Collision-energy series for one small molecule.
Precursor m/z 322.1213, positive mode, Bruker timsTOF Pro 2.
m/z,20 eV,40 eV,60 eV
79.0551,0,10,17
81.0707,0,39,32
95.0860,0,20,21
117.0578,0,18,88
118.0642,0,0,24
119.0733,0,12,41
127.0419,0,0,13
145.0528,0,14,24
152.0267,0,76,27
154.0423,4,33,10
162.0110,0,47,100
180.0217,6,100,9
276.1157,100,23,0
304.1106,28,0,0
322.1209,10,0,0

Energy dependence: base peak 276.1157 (C16H19ClNO+) at low CE -> 162.0110 (C9H5ClN+) at high CE.
adduct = [M+H]+
formula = C17H20ClNO3
smiles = O=C(O)C1CCC(CC(=O)N2CCc3cc(Cl)ccc32)CC1
